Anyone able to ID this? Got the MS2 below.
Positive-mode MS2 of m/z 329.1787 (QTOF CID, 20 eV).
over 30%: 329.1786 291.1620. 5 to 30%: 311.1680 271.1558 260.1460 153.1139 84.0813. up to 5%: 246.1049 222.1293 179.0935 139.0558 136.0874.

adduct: [M+H]+
formula: C15H22F2N4O2
smiles: C1CCN(C(=O)C(F)(F)C2(O)CCCCC2)C(c2nc[nH]n2)C1
name: 2,2-difluoro-2-(1-hydroxycyclohexyl)-1-[2-(1H-1,2,4-triazol-3-yl)piperidin-1-yl]ethan-1-one
